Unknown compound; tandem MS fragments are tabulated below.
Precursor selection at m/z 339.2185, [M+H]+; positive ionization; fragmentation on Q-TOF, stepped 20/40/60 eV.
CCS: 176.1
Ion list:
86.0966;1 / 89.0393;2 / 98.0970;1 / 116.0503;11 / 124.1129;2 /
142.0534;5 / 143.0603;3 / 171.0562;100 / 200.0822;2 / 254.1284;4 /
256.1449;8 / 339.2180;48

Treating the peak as [M+H]+ leaves a neutral of 339.2185 - 1.0073 = 338.2112 Da.
Of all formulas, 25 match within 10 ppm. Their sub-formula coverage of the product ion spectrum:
C12H28ClFN8 +0.8 ppm, 85%
C20H26N4O +1.7 ppm, 100%
C17H27FN4O2 -1.7 ppm, 88%
C10H27FN10S -3.7 ppm, 75%
C15H26F4N4 +5.5 ppm, 85%
C20H26N4O (+1.7 ppm, RDBE 10) gives the best fit to the product ions.
Reading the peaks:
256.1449 C15H18N3O+, loss of C5H9N
254.1284 C15H16N3O+, loss of piperidine (C5H11N)
171.0562 C10H7N2O+, loss of C10H20N2
142.0534 C9H6N2+, loss of C11H21N2O
Final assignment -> 1'-(1-phenyl-1H-pyrazole-3-carbonyl)-1,4'-bipiperidine, C20H26N4O, O=C(c1ccn(-c2ccccc2)n1)N1CCC(N2CCCCC2)CC1
